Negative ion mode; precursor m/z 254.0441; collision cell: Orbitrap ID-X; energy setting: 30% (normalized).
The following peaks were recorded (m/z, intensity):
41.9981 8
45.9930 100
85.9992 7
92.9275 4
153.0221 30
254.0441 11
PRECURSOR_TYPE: [M-H]-
Write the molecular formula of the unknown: C9H10ClN5O2
Major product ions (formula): 153.0221 C7H6ClN2-; 85.9992 CN3O2-; 45.9930 NO2-
Common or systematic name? Imidacloprid
What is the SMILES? O=[N+]([O-])NC1=NCCN1Cc1ccc(Cl)nc1
